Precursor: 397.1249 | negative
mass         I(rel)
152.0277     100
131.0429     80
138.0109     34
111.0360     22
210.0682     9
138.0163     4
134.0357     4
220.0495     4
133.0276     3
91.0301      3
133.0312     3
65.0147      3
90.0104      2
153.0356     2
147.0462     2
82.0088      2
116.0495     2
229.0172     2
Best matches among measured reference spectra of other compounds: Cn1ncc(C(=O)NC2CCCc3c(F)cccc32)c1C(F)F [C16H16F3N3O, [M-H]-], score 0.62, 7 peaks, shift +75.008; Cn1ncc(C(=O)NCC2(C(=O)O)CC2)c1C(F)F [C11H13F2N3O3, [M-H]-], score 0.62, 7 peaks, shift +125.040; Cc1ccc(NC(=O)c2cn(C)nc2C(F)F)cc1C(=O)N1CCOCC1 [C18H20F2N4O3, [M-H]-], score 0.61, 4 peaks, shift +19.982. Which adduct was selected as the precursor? [M-H]-. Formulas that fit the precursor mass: C18H21ClF2N4O2 (+0.2 ppm), C19H27O5PS (+1.2 ppm), C15H21F3N2O7 (+5.3 ppm); 163 CHNOPSFCl formulas within 10 ppm. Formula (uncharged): C18H21ClF2N4O2. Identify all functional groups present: amide; tertiary amine; benzene ring; morpholine; pyrazole; aryl chloride. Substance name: N-[2-(2-chlorophenyl)-2-(morpholin-4-yl)ethyl]-5-(difluoromethyl)-1-methyl-1H-pyrazole-4-carboxamide. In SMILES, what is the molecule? Cn1ncc(C(=O)NCC(c2ccccc2Cl)N2CCOCC2)c1C(F)F. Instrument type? Bruker timsTOF Pro 2. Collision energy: 40 eV. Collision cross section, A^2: 200.2.
